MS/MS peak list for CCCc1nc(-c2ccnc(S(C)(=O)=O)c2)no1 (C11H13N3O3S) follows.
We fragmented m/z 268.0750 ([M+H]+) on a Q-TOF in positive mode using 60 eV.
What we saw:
76.0196;10 C5H2N+,
80.0380;14 C4H4N2+,
91.0304;12 C5H3N2+,
93.0219;5 C5H3NO+,
103.0301;20,
107.0488;8,
108.0323;13,
119.0246;100,
120.0323;25,
121.0405;11,
135.0437;7,
137.0353;53
